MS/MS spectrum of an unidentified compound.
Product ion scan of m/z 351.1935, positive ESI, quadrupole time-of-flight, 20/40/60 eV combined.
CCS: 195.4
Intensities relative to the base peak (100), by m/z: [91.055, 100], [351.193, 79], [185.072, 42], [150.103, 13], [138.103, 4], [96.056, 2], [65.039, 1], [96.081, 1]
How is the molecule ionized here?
[M+H]+
Proposed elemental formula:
C19H22N6O
Name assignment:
1-benzyl-N-({5H,6H,7H,8H,9H-[1,2,4]triazolo[4,3-a]azepin-3-yl}methyl)-1H-pyrazole-4-carboxamide
Propose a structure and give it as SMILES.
O=C(NCc1nnc2n1CCCCC2)c1cnn(Cc2ccccc2)c1
